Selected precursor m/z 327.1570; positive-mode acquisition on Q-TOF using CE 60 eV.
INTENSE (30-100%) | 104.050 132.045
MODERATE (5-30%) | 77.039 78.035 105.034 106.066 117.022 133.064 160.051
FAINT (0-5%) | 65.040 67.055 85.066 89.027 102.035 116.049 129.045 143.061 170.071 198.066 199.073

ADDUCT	[M+H]+
NEUTRAL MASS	326.1491
CANDIDATE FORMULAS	C16H18N6O2 (+1.8 ppm), C20H22O4 (-6.4 ppm), C11H24FN4O4P (-6.7 ppm), C17H27O2PS (+8.5 ppm), C10H23ClN6O4 (+8.6 ppm); 47 CHNOPSFCl formulas within 10 ppm
FORMULA	C16H18N6O2
DIAGNOSTIC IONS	105.034 = benzoyl; 77.039 = phenyl
SMILES	Cn1nnc2cc(C(=O)Nc3cnn(CC4CCCO4)c3)ccc21
